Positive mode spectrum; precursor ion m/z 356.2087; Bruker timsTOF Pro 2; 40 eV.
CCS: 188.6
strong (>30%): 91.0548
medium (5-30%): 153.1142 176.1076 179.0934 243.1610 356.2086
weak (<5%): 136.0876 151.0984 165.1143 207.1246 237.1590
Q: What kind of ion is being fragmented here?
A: [M+H]+
Q: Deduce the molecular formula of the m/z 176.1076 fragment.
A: C11H14NO+
Q: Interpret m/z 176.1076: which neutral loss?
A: C8H12N4O
Q: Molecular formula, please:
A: C19H25N5O2
Q: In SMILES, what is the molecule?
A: O=C(C1CN(Cc2ccccc2)CCO1)N1CCC(c2nnc[nH]2)CC1
Q: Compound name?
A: 4-benzyl-2-[4-(4H-1,2,4-triazol-3-yl)piperidine-1-carbonyl]morpholine
